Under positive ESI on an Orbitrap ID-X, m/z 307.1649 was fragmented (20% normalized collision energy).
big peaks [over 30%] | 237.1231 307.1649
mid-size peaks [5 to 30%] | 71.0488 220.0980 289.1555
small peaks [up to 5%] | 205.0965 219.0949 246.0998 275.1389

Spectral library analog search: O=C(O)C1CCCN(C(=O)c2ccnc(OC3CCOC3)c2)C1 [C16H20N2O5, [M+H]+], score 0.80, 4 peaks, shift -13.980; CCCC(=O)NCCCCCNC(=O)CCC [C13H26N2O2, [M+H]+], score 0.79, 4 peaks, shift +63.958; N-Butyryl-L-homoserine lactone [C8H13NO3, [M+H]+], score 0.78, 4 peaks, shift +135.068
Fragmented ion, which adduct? [M+H]+
Formula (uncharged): C16H22N2O4
Peak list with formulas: 289.1555 C16H21N2O3+, 237.1231 C12H17N2O3+, 71.0488 C4H7O+
From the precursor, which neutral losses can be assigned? H2O (water) to 289.1555
2D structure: CCCC(=O)Nc1cc(C(=O)OC)ccc1N1CCOCC1
